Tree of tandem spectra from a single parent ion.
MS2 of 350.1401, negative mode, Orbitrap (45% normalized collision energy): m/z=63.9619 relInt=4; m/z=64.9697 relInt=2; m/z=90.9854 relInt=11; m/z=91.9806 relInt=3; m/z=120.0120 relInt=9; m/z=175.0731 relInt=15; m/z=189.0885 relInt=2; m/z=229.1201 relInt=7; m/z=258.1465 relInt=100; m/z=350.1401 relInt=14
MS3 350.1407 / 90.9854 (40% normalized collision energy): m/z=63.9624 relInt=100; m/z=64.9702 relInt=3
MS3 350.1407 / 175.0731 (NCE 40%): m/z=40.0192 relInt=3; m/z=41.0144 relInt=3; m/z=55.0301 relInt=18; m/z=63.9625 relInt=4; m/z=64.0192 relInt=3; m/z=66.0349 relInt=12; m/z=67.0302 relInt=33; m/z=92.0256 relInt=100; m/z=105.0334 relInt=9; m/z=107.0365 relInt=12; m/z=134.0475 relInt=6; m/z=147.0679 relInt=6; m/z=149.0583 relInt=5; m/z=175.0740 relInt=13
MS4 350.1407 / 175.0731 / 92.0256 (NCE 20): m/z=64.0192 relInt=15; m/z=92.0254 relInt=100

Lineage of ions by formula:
C14H20N7O2S-, minus C12H17N7 gives C2H3O2S-
C14H20N7O2S-, minus C7H13NO2S gives C7H7N6-, minus C3H5N3 gives C4H2N3-
- Note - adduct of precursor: [M-H]-
- Which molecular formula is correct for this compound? C14H21N7O2S
- Proposed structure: Cn1c(-c2ccn[nH]2)nnc1N1CCC(N2CCCS2(=O)=O)CC1
